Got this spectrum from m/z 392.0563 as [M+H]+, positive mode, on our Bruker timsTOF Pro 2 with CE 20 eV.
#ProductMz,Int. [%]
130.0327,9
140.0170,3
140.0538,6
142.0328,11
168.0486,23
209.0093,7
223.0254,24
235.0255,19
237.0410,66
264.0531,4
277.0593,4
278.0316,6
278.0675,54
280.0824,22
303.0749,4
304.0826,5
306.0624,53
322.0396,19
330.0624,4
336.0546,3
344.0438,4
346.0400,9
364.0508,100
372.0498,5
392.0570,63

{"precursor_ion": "C14H14ClF3N5OS+", "fragments": "372.0498 C14H13ClF2N5OS+, 330.0624 C12H11F3N5OS+, 306.0624 C13H10F2N5S+, 280.0824 C11H14ClF3N3+, 209.0093 C7H5ClF3N2+", "formula": "C14H13ClF3N5OS", "groups": "amide; aniline nitrogen; pyridine; trifluoromethyl; aryl chloride", "smiles": "O=C(c1cnns1)N1CCCN(c2ncc(C(F)(F)F)cc2Cl)CC1"}
